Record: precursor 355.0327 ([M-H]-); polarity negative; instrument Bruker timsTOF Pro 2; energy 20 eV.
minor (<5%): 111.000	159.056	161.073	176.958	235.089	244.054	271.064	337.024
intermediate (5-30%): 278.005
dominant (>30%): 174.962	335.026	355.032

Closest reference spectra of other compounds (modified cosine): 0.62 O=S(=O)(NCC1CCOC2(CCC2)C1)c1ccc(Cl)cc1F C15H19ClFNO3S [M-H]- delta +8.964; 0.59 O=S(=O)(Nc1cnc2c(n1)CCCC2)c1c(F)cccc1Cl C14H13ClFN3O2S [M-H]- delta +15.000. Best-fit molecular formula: C15H14ClFN2O3S. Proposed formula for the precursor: C15H13ClFN2O3S-. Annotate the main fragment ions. 335.026 C15H12ClN2O3S-, 278.005 C13H9ClNO2S-, 174.962 C6H4ClO2S-. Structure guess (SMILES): CNC(=O)c1cccc(CNS(=O)(=O)c2cccc(Cl)c2F)c1.
